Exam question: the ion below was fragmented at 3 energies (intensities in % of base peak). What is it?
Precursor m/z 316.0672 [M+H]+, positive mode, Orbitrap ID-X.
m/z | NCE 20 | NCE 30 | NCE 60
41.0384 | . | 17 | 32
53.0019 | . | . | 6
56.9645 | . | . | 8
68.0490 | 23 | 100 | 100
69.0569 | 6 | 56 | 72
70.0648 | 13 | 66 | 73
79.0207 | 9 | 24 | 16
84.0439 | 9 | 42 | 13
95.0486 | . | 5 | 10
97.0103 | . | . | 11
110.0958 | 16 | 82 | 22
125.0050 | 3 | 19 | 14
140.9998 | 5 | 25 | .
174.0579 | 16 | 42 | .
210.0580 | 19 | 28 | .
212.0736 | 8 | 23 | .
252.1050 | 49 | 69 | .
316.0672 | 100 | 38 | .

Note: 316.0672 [C13H18NO4S2+] is the top peak at low CE, replaced by 68.0490 [C4H6N+] once the energy is high.
{"fragments": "212.0736 C10H14NO2S+, 210.0580 C10H12NO2S+, 174.0579 C7H12NO2S+, 140.9998 C6H5O2S+, 125.0050 C6H5OS+, 79.0207 C2H7OS+, 68.0490 C4H6N+, 41.0384 C3H5+", "formula": "C13H17NO4S2", "smiles": "O=S(=O)(c1ccccc1)C1CCN(S(=O)(=O)C2CC2)C1"}
